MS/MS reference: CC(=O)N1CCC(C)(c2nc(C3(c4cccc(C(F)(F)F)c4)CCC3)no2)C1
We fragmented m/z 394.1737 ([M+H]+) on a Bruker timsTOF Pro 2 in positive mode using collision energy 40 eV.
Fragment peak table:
# DOMINANT, over 30%
199.0735 179.0671
# INTERMEDIATE, 5 to 30%
374.1683 346.1371 312.1513 284.1201 171.0423 164.0437 159.0504 130.0782 84.0815 82.0659
# MINOR, up to 5%
304.1263 128.0627 126.0920 112.0762
